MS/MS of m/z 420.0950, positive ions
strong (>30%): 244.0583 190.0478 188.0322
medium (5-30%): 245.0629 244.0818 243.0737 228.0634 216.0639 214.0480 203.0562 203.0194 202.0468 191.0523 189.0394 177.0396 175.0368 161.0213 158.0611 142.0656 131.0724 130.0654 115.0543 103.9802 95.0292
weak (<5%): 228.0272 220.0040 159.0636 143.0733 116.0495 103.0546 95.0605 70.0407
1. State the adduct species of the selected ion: [M+H]+
2. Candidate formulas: C15H16F3N5O4S (+0.5 ppm), C15H14ClN9O4 (+4.8 ppm), C13H24ClFN3O5PS (+7.3 ppm), C19H16F2N3O4P (+7.3 ppm), C10H21Cl2FN9O2P (-9.5 ppm); 234 CHNOPSFCl formulas within 10 ppm
3. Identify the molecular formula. C15H16F3N5O4S
4. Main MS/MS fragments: 244.0583 C11H9F3NO2+, 243.0737 C11H10F3N2O+, 228.0634 C11H9F3NO+, 216.0639 C10H9F3NO+, 190.0478 C8H7F3NO+, 188.0322 C8H5F3NO+, 130.0654 C9H8N+, 103.9802 C2H2NO2S+
5. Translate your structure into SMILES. O=S(=O)(NC1CCN(c2cccc(OC(F)(F)F)c2)C1=O)c1cnnn1CC
6. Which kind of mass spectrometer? Bruker timsTOF Pro 2
7. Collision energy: 60 eV
8. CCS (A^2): 260.5
